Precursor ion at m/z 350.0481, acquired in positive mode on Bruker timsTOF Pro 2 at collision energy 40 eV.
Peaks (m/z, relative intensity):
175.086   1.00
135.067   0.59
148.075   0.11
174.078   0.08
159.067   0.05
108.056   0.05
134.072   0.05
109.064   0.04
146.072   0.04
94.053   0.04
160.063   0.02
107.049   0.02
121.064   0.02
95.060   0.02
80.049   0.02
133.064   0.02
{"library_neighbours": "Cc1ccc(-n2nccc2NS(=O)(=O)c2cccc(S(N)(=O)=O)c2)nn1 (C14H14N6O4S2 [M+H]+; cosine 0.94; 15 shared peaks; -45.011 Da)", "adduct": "[M+H]+", "formula": "C14H12ClN5O2S", "groups": "sulfonamide; benzene ring; pyrazole; aryl chloride", "smiles": "Cc1ccc(-n2nccc2NS(=O)(=O)c2cccc(Cl)c2)nn1"}
